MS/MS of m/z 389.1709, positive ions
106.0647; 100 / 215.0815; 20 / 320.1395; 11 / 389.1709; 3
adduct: [M+H]+
neutral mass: 388.1648
candidate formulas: C16H21ClN10 (-0.8 ppm), C13H30ClFN6S2 (-2.5 ppm), C21H20N6O2 (-3.0 ppm); 53 CHNOPSFCl formulas within 5 ppm
formula: C21H20N6O2
rdbe: 15
smiles: O=C(CCCc1nc(=O)c2ccccc2[nH]1)Nc1ccc(Cn2cncn2)cc1
instrument: Orbitrap ID-X
collision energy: NCE 20
